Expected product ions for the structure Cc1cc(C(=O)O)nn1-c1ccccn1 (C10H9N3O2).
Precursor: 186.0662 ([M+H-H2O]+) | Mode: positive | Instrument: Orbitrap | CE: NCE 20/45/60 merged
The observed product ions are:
186.066 / 100; 96.044 / 40; 90.034 / 15; 158.071 / 15
78.033 / 15; 118.052 / 10; 117.044 / 7; 54.034 / 6
